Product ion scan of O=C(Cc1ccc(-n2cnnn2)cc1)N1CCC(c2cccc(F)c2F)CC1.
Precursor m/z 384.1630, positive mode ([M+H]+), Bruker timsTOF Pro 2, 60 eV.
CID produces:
131.0606 (rel. 100)
127.0355 (rel. 22) (C7H5F2+)
104.0500 (rel. 13) (C7H6N+)
77.0386 (rel. 11) (C6H5+)
153.0521 (rel. 10) (C9H7F2+)
133.0457 (rel. 6)
151.0361 (rel. 2) (C9H5F2+)
141.0513 (rel. 2) (C8H7F2+)
146.0526 (rel. 2)
78.0337 (rel. 2) (C5H4N+)
CCS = 200.1
